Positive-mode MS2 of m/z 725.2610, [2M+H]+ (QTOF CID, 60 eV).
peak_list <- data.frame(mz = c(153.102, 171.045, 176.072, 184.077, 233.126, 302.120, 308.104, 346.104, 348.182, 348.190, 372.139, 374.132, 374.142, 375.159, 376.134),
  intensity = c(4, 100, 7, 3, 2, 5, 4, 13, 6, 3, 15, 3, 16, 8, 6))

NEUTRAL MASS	362.1267
FORMULA	C21H18N2O4
SMILES	O=C(NCc1cccc(N2CCOC2=O)c1)c1cc2ccccc2cc1O
